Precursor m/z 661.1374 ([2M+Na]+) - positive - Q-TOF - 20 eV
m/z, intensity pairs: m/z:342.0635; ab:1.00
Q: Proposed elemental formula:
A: C13H13N5O3S
